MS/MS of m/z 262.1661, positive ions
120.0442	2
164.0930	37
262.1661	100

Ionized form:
[M+H]+
Formulas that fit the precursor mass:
C13H19N5O (-0.5 ppm), C13H27NS2 (+1.3 ppm), C12H23NO5 (+4.6 ppm), C10H20FN5O2 (-4.9 ppm); 5 CHNOPSFCl formulas within 5 ppm
State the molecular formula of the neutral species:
C13H19N5O
Identify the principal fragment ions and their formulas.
164.0930 C7H10N5+
Functional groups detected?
alcohol; imidazole; pyrimidine
Molecular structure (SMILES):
CCn1cnc2c(NC3CCC(O)CC3)ncnc21
Which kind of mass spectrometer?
Orbitrap ID-X
Collision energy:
NCE 20%
